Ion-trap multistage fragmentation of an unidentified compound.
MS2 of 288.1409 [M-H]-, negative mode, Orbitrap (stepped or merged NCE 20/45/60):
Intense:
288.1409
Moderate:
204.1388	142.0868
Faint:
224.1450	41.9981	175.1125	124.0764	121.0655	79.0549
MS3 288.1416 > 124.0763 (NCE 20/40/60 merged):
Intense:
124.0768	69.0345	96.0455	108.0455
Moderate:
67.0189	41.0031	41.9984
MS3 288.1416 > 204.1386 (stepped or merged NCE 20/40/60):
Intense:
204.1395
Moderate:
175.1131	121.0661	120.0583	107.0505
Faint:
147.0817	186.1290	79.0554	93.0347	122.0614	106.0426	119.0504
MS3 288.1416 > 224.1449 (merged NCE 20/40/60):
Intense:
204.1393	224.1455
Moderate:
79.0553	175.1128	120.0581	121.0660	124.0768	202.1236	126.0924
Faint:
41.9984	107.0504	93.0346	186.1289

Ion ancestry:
C14H20F2NO3- -(C7H10F2O2)-> C7H10NO-
C14H20F2NO3- -(CH2F2O2)-> C13H18NO-
C14H20F2NO3- -(CHFO2)-> C13H19FNO-
Based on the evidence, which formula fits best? C14H21F2NO3. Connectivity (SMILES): C1CN(C(=O)C2CCC(F)(F)CC2)CCC1CC(=O)O.
